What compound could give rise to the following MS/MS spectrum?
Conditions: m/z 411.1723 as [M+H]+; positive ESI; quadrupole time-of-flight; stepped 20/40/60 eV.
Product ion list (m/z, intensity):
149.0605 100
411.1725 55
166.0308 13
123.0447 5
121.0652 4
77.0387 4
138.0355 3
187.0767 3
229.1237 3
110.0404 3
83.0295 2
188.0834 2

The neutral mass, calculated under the [M+H]+ assumption, is 411.1723 - 1.0073 = 410.1650 Da.
Elemental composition C23H23FN2O4 (+2.0 ppm, RDBE 13), picked from 147 formulas within 10 ppm.
Major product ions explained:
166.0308 C8H5FNO2+, loss of C15H19NO2
138.0355 C7H5FNO+, loss of C16H19NO3
121.0652 C8H9O+, loss of C15H15FN2O3
77.0387 C6H5+, loss of C17H19FN2O4; phenyl
Putative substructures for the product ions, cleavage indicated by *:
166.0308 *C(=O)c1cc(F)cc(C(N)=O)c1
138.0355 *c1cc(F)cc(C(N)=O)c1
The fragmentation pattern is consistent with NC(=O)c1cc(F)cc(C(=O)N2Cc3cc4c(cc3C3(CCCC3)C2)OCCO4)c1, formula C23H23FN2O4.
Closely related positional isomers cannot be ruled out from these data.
